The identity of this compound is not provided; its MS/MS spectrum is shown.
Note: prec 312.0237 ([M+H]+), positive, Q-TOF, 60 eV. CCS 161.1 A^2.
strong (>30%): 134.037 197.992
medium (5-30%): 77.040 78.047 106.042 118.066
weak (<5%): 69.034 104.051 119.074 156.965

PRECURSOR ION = C13H15BrNO3+
DIAGNOSTIC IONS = 77.040 = phenyl
FORMULA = C13H14BrNO3
RDBE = 7
NAME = 2-(3-bromophenyl)-2-(1-cyclopropyl-N-methylformamido)acetic acid
SMILES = c1(Br)cccc(C(C(=O)O)N(C)C(=O)C2CC2)c1
